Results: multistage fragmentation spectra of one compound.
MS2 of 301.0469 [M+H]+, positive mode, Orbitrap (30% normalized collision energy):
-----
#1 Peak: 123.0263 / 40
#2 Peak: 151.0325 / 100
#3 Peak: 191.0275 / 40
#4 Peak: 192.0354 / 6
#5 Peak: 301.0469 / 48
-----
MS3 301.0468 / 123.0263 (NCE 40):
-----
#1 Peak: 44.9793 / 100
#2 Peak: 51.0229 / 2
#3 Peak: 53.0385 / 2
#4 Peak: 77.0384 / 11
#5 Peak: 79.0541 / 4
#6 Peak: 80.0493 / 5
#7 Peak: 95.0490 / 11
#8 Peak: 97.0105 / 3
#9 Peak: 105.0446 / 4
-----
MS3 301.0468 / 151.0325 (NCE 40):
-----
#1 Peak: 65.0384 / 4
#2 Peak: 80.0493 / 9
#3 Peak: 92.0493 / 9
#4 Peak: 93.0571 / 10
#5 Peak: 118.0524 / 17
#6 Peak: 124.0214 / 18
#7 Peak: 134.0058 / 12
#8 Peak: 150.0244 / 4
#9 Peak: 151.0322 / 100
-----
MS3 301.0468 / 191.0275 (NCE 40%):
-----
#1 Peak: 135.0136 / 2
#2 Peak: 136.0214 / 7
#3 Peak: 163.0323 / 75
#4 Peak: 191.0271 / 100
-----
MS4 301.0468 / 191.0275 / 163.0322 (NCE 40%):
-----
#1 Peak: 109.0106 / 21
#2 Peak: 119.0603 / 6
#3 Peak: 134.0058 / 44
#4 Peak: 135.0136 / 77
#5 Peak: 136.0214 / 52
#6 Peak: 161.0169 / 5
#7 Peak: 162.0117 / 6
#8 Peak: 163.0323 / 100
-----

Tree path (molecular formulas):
C15H13N2OS2+, minus C8H6N2OS gives C7H7S+
C15H13N2OS2+, minus C8H6OS gives C7H7N2S+
C15H13N2OS2+, minus C6H6S gives C9H7N2OS+, minus CO gives C8H7N2S+
FORMULA	C15H12N2OS2
SMILES	c12ccc(NC(=O)CSc3ccccc3)cc1ncs2
